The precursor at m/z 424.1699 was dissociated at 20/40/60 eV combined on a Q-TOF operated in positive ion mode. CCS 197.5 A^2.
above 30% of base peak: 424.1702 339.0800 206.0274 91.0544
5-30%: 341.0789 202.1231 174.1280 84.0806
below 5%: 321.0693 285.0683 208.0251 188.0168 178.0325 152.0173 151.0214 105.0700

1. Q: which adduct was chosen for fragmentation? [M+H]+
2. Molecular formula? C23H25N3O3S
3. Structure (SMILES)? O=C1CCSc2ccc(C(=O)NCc3ccc(C(=O)N4CCCCC4)cc3)cc2N1
4. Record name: 4-oxo-N-{[4-(piperidine-1-carbonyl)phenyl]methyl}-2,3,4,5-tetrahydro-1,5-benzothiazepine-7-carboxamide
